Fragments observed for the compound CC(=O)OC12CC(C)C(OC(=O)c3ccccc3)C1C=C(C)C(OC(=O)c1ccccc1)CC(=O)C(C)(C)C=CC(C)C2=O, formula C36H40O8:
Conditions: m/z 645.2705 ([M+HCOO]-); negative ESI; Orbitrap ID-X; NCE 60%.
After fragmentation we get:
- 269.176 15
- 121.029 100 "C7H5O2-"
- 44.998 25 "CHO2-"
